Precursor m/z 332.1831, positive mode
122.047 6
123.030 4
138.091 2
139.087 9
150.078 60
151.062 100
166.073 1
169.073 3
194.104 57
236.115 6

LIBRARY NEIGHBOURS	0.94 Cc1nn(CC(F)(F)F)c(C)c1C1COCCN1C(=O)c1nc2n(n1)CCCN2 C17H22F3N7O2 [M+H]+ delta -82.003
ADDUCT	[M+H]+
NEUTRAL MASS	331.1757
FORMULA	C15H21N7O2
FRAGMENTS	236.115 C10H14N5O2+; 194.104 C8H12N5O+; 151.062 C6H7N4O+; 150.078 C6H8N5+; 139.087 C7H11N2O+
SMILES	Cc1n[nH]c(C)c1C1COCCN1C(=O)c1nc2n(n1)CCCN2
INSTRUMENT	Bruker timsTOF Pro 2
COLLISION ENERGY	40 eV
CCS	178.6
